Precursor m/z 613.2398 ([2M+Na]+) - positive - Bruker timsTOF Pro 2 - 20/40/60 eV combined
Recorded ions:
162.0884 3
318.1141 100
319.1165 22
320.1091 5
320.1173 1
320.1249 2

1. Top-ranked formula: C15H21NO3S
2. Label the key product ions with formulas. 318.1141 C15H21NNaO3S+; 162.0884 C8H13NNaO+
3. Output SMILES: O=C(CCc1ccsc1)NC1CCCCCC1C(=O)O
